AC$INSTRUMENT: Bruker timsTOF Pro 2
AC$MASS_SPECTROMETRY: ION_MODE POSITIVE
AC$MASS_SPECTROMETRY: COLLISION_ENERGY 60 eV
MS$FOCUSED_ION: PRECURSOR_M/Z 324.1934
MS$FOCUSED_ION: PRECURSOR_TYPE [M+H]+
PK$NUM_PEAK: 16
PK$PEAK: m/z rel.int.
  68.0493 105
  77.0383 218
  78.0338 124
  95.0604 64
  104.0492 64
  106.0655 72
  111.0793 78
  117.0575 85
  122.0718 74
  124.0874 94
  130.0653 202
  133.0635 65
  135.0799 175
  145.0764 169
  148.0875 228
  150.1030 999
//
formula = C17H21N7
smiles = CCc1nc2n(n1)CC(NCc1cn(-c3ccccc3)nn1)CC2
name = 2-ethyl-N-[(1-phenyl-1H-1,2,3-triazol-4-yl)methyl]-5H,6H,7H,8H-[1,2,4]triazolo[1,5-a]pyridin-6-amine
